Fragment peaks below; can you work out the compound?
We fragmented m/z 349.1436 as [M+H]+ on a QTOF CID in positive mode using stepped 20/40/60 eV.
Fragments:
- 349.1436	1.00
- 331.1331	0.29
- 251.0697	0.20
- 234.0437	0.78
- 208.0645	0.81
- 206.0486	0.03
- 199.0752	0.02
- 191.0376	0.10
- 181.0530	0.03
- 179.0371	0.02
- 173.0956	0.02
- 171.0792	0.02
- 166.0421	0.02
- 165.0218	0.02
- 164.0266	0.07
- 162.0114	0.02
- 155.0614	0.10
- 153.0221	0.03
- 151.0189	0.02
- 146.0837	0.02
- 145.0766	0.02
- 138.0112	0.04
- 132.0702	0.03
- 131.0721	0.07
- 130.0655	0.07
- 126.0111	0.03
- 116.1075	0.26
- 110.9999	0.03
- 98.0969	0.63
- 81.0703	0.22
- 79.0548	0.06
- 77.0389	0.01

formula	C17H21ClN4O2
groups	alcohol; urea; benzene ring; pyrazole; aryl chloride
name	3-[1-(4-chlorophenyl)-4-methyl-1H-pyrazol-3-yl]-1-(2-hydroxycyclohexyl)urea
smiles	Cc1cn(-c2ccc(Cl)cc2)nc1NC(=O)NC1CCCCC1O
